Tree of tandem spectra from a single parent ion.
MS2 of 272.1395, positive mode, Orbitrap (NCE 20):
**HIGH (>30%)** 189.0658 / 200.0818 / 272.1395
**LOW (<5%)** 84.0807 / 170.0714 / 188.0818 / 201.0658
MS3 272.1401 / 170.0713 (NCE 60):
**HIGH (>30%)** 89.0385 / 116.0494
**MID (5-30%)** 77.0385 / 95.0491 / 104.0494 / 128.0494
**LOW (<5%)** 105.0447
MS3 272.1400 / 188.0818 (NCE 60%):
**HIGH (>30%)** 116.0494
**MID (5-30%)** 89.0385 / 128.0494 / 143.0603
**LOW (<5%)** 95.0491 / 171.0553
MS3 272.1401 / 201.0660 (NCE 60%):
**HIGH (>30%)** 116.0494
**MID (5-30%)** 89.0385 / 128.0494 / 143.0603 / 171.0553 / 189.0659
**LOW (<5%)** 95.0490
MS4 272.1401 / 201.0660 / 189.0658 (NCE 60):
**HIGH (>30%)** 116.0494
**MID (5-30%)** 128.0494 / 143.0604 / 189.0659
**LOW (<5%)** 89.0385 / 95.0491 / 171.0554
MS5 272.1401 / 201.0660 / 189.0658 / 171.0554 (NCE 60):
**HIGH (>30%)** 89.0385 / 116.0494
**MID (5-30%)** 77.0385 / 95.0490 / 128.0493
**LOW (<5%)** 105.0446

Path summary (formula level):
C15H18N3O2+, minus C5H10O2 gives C10H8N3+
C15H18N3O2+, minus C5H8O gives C10H10N3O+
adduct: [M+H]+
formula: C15H17N3O2
smiles: C1(C)(CNC(=O)c2cnc(-c3ccccc3)[nH]2)COC1
